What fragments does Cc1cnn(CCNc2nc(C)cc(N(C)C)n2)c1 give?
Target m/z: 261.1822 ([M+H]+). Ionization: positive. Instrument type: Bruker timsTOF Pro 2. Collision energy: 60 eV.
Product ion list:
107.061[100] = C6H7N2+|136.088[51] = C7H10N3+|95.061[50] = C5H7N2+|179.130[46] = C9H15N4+|163.098[45] = C8H11N4+|80.050[44] = C5H6N+|109.077[42] = C6H9N2+|96.056[41]|134.072[33] = C7H8N3+|135.079[32] = C7H9N3+|93.045[18] = C5H5N2+
Collision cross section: 159.8
